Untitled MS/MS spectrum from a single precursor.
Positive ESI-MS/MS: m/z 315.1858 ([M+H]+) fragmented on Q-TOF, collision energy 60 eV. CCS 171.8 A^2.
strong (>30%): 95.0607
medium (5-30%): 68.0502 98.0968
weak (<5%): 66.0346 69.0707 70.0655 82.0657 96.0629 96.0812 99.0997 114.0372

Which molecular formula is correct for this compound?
C14H26N4O2S
Chemical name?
3-methyl-N-[(3-methyl-1H-pyrazol-4-yl)methyl]-1-(propane-2-sulfonyl)piperidin-4-amine
Predicted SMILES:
Cc1n[nH]cc1CNC1CCN(S(=O)(=O)C(C)C)CC1C
